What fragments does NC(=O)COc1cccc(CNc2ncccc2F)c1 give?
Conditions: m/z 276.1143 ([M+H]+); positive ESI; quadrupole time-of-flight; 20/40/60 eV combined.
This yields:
S [> 30 %]: [107.0496 [C7H7O+] 164.0713 [C9H10NO2+]]
M [5–30 %]: [77.0390 [C6H5+] 276.1155 [C14H15FN3O2+]]
W [≤ 5 %]: [79.0545 [C6H7+] 125.0512 [C6H6FN2+]]
